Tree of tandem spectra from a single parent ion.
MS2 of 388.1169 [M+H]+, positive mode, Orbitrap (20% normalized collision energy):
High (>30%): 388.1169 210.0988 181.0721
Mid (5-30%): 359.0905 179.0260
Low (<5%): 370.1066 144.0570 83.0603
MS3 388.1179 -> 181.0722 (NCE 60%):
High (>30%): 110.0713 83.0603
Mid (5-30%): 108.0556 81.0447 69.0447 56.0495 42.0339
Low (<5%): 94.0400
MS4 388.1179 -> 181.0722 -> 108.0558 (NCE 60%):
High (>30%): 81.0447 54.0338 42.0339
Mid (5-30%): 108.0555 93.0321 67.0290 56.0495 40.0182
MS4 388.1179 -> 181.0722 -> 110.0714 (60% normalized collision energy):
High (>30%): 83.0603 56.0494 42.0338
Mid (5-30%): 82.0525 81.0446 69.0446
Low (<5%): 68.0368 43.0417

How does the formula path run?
C18H19ClN5O3+ -(C11H10ClNO)-> C7H9N4O2+ -(C2H3NO2)-> C5H6N3+
C18H19ClN5O3+ -(C11H10ClNO)-> C7H9N4O2+ -(C2HNO2)-> C5H8N3+
1. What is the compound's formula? C18H18ClN5O3
2. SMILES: Cn1ccnc1C1(CNC(=O)C2CC2c2ccc(Cl)cc2)NC(=O)NC1=O
